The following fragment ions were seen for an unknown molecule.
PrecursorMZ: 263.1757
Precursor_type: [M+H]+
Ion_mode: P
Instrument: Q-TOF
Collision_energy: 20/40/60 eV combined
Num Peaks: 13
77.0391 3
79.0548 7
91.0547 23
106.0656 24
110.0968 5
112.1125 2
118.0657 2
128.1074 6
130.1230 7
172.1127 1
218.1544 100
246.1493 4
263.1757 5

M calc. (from [M+H]+): 263.1757 - 1.0073 = 262.1684 Da
Neutral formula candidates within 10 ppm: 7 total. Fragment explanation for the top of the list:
C15H22N2O2 +1.1 ppm, 100%
C8H22N8S -1.5 ppm, 10%
C12H23FN2O3 -3.2 ppm, 11%
C10H23ClN6 +4.4 ppm, 6%
C8H19FN8O +7.0 ppm, 17%
The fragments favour C15H22N2O2 (+1.1 ppm; RDBE 6).
Fragment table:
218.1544 C14H20NO+, loss of formamide (or NH3 + CO) (CH3NO)
130.1230 C7H16NO+, loss of C8H7NO
106.0656 C7H8N+, loss of C8H15NO2
91.0547 C7H7+, loss of C8H16N2O2; benzyl/tropylium
79.0548 C6H7+, loss of C9H16N2O2
Possible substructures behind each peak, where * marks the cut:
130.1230 *N1CCC(C(C)O)CC1
106.0656 *C(N)c1ccccc1
91.0547 *C(*)c1ccccc1
79.0548 *c1ccccc1
Formula C15H22N2O2 - structure CC(O)C1CCN(C(=O)C(N)c2ccccc2)CC1.
